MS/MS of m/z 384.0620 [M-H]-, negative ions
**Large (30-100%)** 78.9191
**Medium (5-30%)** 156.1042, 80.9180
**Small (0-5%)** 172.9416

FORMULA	C17H21BrFNO3
FRAGMENTS	156.1042 C8H14NO2-, 78.9191 Br-
RDBE	7
GROUPS	carboxylic acid, amide, benzene ring, piperidine, aryl fluoride, aryl bromide
SMILES	O=C(O)CCC1CCCN(C(=O)CCc2ccc(Br)cc2F)C1
INSTRUMENT	Bruker timsTOF Pro 2
COLLISION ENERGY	60 eV
CCS	181.9
